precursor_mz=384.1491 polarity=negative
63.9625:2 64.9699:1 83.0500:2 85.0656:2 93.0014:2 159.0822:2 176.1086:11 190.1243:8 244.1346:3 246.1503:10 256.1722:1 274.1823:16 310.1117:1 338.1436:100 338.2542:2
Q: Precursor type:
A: [M+HCOO]-
Q: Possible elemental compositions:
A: C17H25NO4S (+1.4 ppm), C12H26ClN5O2S (+3.9 ppm), C13H18F5N5 (+7.8 ppm); 41 CHNOPSFCl formulas within 10 ppm
Q: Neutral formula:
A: C17H25NO4S
Q: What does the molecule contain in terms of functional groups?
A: amide, sulfone, alcohol, benzene ring
Q: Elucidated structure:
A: CCc1ccc(CCC(=O)NCC2(O)CCS(=O)(=O)CC2)cc1
Q: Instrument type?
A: Bruker timsTOF Pro 2
Q: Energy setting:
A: stepped 20/40/60 eV
Q: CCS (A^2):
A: 191.8
